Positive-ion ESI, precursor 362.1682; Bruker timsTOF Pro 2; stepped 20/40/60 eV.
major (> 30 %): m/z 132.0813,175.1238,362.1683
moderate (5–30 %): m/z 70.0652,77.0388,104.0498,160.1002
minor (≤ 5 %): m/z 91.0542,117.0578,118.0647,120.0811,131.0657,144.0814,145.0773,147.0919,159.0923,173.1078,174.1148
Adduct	[M+H]+
Precursor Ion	C19H22F2N3O2+
Diagnostic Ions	77.0388 = phenyl
Formula	C19H21F2N3O2
Groups	amide, tertiary amine, aniline nitrogen, benzene ring, piperazine
Smiles	C1CN(CC(=O)Nc2ccccc2OC(F)F)CCN1c1ccccc1
